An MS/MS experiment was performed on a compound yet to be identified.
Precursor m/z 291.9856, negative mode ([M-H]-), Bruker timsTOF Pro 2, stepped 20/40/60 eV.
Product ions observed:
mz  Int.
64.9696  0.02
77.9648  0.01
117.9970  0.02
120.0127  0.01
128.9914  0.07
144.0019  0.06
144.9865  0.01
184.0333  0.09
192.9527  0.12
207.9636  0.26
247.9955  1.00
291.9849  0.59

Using [M-H]-, the arithmetic 291.9856 + 1.0073 gives 292.9929 Da for M.
Tolerance 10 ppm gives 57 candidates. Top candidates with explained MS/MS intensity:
C10H9ClFNO4S +1.3 ppm, 100%
C8H8FN3O4S2 -3.9 ppm, 100%
C6H7F4N3O2S2 +4.4 ppm, 100%
C9H12NO4PS2 -5.7 ppm, 100%
C12H8NO4PS +5.8 ppm, 100%
Coverage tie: C10H9ClFNO4S and C8H8FN3O4S2. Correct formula C10H9ClFNO4S, mass error +1.3 ppm, RDBE 6.
Going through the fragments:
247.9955 C9H8ClFNO2S-, loss of carbon dioxide (CO2)
207.9636 C6H4ClFNO2S-, loss of C4H4O2
192.9527 C6H3ClFO2S-, loss of C4H5NO2
128.9914 C6H3ClF-, loss of C4H5NO4S
Bond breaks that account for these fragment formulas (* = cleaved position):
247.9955 *CC(C*)NS(=O)(=O)c1cc(F)cc(Cl)c1
207.9636 *NS(=O)(=O)c1cc(F)cc(Cl)c1
192.9527 *S(=O)(=O)c1cc(F)cc(Cl)c1
128.9914 *c1cc(F)cc(Cl)c1
Match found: C10H9ClFNO4S / O=C1CC(NS(=O)(=O)c2cc(F)cc(Cl)c2)CO1
